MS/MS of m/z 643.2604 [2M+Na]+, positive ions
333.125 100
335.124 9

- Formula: C15H22N2O3S
- Which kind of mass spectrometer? Bruker timsTOF Pro 2
- Which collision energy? 20 eV
- CCS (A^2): 236.1
